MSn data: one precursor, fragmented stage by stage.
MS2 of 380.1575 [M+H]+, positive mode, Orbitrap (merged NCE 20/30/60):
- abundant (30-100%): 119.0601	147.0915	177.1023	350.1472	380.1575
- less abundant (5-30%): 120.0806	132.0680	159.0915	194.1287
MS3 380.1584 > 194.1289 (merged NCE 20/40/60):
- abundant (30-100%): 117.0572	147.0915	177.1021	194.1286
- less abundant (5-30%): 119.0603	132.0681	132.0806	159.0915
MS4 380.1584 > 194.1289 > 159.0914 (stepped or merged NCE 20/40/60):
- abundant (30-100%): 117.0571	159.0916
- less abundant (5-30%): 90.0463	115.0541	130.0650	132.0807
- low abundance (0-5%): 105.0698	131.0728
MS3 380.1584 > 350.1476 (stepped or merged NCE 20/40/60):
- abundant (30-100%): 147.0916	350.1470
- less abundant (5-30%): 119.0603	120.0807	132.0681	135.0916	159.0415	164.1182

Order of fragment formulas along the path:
C19H21F3N3O2+ -(C9H5F3O)-> C10H16N3O+ -(H5NO)-> C10H11N2+
C19H21F3N3O2+ -(CH2O)-> C18H19F3N3O+
Question: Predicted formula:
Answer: C19H20F3N3O2
Question: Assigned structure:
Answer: O1CCC2(CC1)c1nc[nH]c1CCN2C(=O)Cc1ccc(C(F)(F)F)cc1
